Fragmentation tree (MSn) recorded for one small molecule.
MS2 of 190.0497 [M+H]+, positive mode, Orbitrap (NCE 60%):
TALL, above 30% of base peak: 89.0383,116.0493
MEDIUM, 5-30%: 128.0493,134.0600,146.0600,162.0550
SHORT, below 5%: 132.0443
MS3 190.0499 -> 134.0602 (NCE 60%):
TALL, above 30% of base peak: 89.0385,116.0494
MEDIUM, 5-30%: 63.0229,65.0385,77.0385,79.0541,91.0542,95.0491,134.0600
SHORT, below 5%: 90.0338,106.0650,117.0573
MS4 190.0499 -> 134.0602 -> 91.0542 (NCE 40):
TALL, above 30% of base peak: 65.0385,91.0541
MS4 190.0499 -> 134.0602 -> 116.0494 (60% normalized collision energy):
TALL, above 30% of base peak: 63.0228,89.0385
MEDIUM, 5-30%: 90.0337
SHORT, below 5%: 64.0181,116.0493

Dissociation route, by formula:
C10H8NO3+ -(C2O2)-> C8H8NO+ -(CHNO)-> C7H7+
C10H8NO3+ -(C2O2)-> C8H8NO+ -(H2O)-> C8H6N+
1. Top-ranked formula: C10H7NO3
2. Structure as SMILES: O=C(O)c1ncc2ccccc2c1O
